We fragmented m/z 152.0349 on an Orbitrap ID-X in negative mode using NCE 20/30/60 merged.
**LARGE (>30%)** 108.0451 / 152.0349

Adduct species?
[M-H]-
State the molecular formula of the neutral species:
C7H7NO3
Ion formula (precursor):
C7H6NO3-
Note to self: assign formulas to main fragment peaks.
108.0451 C6H6NO-
DBE:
5
Can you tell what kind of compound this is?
Benzene and substituted derivatives / Benzoic acids and derivatives
Resolved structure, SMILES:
Nc1ccc(C(=O)O)c(O)c1
Compound:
4-Aminosalicylic acid
